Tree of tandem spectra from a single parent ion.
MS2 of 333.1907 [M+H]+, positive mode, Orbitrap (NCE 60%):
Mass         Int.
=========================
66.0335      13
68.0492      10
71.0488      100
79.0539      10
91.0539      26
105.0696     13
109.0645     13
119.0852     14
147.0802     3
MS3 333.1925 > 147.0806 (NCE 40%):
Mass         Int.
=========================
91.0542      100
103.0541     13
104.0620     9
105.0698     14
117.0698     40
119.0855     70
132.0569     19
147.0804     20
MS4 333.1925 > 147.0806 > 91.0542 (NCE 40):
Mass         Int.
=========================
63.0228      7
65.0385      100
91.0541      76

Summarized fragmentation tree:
C17H25N4O3+ -(C7H14N4O2)-> C10H11O+ -(C3H4O)-> C7H7+
Neutral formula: C17H24N4O3. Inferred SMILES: O1CCCC1C(N)c1cn(CC(O)COc2ccccc2C)nn1.
